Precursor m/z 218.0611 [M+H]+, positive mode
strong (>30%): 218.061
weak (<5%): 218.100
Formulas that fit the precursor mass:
C12H8FNO2 (-0.4 ppm), C4H10ClF2N5O (-1.7 ppm), C6H14Cl2FN3 (-4.9 ppm); 7 CHNOPSFCl formulas within 5 ppm
Composition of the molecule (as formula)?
C12H8FNO2
Instrument:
Orbitrap ID-X
Collision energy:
NCE 20%
